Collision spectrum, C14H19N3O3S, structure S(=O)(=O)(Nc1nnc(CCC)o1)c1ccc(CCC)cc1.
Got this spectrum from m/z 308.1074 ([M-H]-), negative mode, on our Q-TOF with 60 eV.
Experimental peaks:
High (>30%) | 194.0156
Mid (5-30%) | 223.0558	130.0538	103.9691	63.9632 [O2S-]
Low (<5%) | 154.0099	119.0861 [C9H11-]
CCS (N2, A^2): 178.5
